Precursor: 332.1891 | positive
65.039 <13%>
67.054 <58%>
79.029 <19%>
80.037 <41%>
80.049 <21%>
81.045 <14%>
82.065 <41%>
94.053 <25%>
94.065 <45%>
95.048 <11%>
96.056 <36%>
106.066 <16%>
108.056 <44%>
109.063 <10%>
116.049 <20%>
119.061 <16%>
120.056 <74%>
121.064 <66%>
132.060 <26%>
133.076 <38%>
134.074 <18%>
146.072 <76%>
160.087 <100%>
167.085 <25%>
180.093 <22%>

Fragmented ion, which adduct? [M+H]+. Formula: C17H22FN5O. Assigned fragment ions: 160.087 C9H10N3+, 146.072 C8H8N3+, 120.056 C6H6N3+. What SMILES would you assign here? C1(CN(C)C(=O)C2(C#N)CCCC2)CC(F)CN1c1ccncn1. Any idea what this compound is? 1-cyano-N-{[(2S,4S)-4-fluoro-1-(pyrimidin-4-yl)pyrrolidin-2-yl]methyl}-N-methylcyclopentane-1-carboxamide. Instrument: Bruker timsTOF Pro 2. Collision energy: 60 eV. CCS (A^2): 172.5.
